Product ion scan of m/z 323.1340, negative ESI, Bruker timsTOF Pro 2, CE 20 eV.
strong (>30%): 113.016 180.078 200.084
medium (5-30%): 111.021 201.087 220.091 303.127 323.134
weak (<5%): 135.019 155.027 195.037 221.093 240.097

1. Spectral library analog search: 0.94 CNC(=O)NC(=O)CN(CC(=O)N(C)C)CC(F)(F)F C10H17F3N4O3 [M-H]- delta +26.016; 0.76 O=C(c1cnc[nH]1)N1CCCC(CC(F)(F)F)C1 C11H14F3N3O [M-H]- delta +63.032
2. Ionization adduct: [M-H]-
3. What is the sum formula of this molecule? C12H19F3N4O3
4. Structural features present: amide, imide, tertiary amine, urea, trifluoromethyl
5. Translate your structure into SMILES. CN(C)C(=O)CN(CC(=O)NC(=O)NC1CC1)CC(F)(F)F
6. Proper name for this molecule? 2-({2-[(cyclopropylcarbamoyl)amino]-2-oxoethyl}(2,2,2-trifluoroethyl)amino)-N,N-dimethylacetamide
